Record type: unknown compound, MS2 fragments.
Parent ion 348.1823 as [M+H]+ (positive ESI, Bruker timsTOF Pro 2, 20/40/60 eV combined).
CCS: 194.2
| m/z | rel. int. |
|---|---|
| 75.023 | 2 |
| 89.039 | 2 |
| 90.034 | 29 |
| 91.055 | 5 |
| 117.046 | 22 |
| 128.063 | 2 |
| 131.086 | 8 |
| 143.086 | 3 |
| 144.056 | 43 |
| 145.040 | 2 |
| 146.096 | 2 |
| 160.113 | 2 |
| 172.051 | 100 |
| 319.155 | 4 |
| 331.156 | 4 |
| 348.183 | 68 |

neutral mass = 347.1746
precursor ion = C20H22N5O+
formula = C20H21N5O
groups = amide; primary amine; benzene ring; pyrrolidine
smiles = NCC1CN(C(=O)c2cccc(-n3cncn3)c2)CC1c1ccccc1
name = 1-[(3R,4R)-4-phenyl-1-[3-(1H-1,2,4-triazol-1-yl)benzoyl]pyrrolidin-3-yl]methanamine
